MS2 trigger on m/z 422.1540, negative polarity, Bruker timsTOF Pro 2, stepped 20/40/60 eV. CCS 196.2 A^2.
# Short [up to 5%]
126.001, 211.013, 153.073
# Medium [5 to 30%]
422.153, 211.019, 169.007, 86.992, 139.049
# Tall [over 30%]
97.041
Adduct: [M-H]-
Formula: C23H25N3O3S
Smiles: Cc1cc(NC(=O)CSCC(=O)N(C2CC2)C(C)c2cccc3ccccc23)no1
